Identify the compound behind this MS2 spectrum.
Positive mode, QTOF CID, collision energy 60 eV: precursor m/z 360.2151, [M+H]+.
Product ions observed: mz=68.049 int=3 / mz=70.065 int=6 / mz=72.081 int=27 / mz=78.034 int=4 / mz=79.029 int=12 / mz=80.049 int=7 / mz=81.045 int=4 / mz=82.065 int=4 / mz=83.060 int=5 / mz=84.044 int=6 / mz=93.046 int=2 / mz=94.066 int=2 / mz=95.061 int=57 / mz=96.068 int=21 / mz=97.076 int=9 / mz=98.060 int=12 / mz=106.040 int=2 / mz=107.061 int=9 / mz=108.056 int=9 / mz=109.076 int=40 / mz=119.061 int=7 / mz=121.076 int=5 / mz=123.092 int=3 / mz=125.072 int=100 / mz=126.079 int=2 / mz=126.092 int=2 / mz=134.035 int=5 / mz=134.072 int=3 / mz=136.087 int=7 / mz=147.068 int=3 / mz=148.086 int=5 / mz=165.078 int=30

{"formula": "C17H25N7O2", "smiles": "CCN1CCOC(CNc2ccc(C(=O)NC)nn2)C1c1cnn(C)c1"}
